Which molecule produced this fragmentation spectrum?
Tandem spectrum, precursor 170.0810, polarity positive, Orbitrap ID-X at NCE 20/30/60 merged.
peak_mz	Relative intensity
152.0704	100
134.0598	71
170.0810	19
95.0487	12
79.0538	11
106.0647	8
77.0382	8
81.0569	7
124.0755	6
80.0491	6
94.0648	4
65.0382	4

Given [M+H]+, one obtains M = 170.0810 - 1.0073 = 169.0737 Da.
5 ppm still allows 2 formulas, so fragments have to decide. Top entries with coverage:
C6H13F2NS +0.3 ppm, 0%
C8H11NO3 -1.0 ppm, 70%
Only C8H11NO3 explains m/z 152.0704, assigning it to C8H10NO2+; C6H13F2NS does not.
Best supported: C8H11NO3, mass error -1.0 ppm, RDBE 4.
Given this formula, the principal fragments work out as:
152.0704 C8H10NO2+, loss of water (H2O)
134.0598 C8H8NO+, loss of two waters (H4O2)
124.0755 C7H10NO+, loss of CH2O2
106.0647 C7H8N+, loss of CH4O3
94.0648 C6H8N+, loss of C2H4O3
81.0569 C5H7N+, loss of C3H5O3
80.0491 C5H6N+, loss of C3H6O3
Organism(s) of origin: Homo sapiens, Escherichia coli
Identified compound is pyridoxine; C8H11NO3; Cc1ncc(CO)c(CO)c1O
